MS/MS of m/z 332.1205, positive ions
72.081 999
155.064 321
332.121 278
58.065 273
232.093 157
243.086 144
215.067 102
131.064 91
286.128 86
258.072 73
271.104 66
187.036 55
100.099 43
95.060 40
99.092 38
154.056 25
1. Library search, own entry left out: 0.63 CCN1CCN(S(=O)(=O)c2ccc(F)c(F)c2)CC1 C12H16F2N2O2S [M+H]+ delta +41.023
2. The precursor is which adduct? [M+H]+
3. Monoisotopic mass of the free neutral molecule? 331.1137
4. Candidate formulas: C12H21N5O2S2 (-1.3 ppm), C18H19FNO2P (-1.6 ppm), C12H16ClF2N7 (+2.6 ppm), C10H22ClN3O7 (-4.2 ppm), C13H24Cl2FNO3 (+4.5 ppm); 31 CHNOPSFCl formulas within 5 ppm
5. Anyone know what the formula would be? C12H21N5O2S2
6. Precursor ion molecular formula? C12H22N5O2S2+
7. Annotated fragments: 232.093 C9H18N3S2+; 215.067 C9H15N2S2+; 155.064 C7H11N2S+; 131.064 C5H11N2S+; 58.065 C3H8N+
8. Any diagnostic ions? 58.065 = dimethyliminium
9. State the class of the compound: Thiazoles
10. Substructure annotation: tertiary amine, nitro, thioether, thiazole
11. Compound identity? Axid Ar
12. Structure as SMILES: C(CSCc1csc(CN(C)C)n1)NC(=C[N+](=O)[O-])NC
13. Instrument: Orbitrap ID-X
14. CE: 20% (normalized)
